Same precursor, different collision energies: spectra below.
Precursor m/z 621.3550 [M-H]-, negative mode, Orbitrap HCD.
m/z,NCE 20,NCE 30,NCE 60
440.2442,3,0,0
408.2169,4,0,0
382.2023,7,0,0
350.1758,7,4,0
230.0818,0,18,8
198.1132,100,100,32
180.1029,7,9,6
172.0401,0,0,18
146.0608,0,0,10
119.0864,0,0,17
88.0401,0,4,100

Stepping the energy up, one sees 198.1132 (C10H16NO3-) lose its lead to 88.0401 (C3H6NO2-).
FRAGMENTS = 198.1132 C10H16NO3-; 146.0608 C9H8NO-; 88.0401 C3H6NO2-
FORMULA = C36H50N2O7
CLASS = Macrolactams
NAME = Trienomycin A
SMILES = COC1C=CC=CC=CCC(OC(=O)C(C)NC(=O)C2CCCCC2)C(C)C(O)C(C)=CCCc2cc(O)cc(c2)NC(=O)C1
MAIN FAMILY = Streptomycetaceae
